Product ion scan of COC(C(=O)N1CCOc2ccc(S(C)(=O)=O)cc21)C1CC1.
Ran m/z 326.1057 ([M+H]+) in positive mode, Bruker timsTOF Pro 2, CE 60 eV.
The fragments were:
1) 214.087|37 "C13H12NO2+"
2) 186.092|51 "C12H12NO+"
3) 174.056|49 "C10H8NO2+"
4) 172.077|100 "C11H10NO+"
5) 146.060|36 "C9H8NO+"
6) 144.081|41
7) 135.068|28 "C8H9NO+"
8) 133.052|34 "C8H7NO+"
9) 130.066|44
10) 119.037|28 "C7H5NO+"
11) 105.058|32 "C7H7N+"
12) 104.051|30 "C7H6N+"
Collision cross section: 176.0
